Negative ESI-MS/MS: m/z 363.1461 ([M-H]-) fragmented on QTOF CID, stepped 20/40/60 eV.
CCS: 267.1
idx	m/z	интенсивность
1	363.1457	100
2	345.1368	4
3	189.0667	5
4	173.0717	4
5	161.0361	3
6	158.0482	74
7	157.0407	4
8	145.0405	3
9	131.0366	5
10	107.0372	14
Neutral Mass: 364.1535
Precursor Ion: C20H19N4O3-
Fragments: 345.1368 C20H17N4O2-; 189.0667 C10H9N2O2-; 158.0482 C9H6N2O-
Neutral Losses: H2O (water) to 345.1368
Formula: C20H20N4O3
Rdbe: 13
Groups: amide, methoxy, benzene ring, pyrazole
Smiles: CCNC(=O)c1ccccc1NC(=O)c1ccn(-c2ccc(OC)cc2)n1
Name: N-[2-(ethylcarbamoyl)phenyl]-1-(4-methoxyphenyl)-1H-pyrazole-3-carboxamide
